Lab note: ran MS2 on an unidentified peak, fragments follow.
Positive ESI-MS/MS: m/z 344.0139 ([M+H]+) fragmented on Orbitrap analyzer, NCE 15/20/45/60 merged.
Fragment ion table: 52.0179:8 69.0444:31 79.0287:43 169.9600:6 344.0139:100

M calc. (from [M+H]+): 344.0139 - 1.0073 = 343.0066 Da
The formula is C14H10BrN5O (-0.7 ppm, RDBE 12).
Here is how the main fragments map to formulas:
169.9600 C6H5BrN+, loss of C8H6N4O
79.0287 C4H3N2+, loss of C10H8BrN3O
69.0444 C3H5N2+, loss of C11H6BrN3O
52.0179 C3H2N+, loss of C11H9BrN4O
Structural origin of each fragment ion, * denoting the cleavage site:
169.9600 *Nc1cccc(Br)c1
79.0287 *c1ccc(*)nn1
69.0444 *n1ccnc1
Note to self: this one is n1nc(-n2ccnc2)ccc1C(=O)Nc1cccc(Br)c1, C14H10BrN5O.
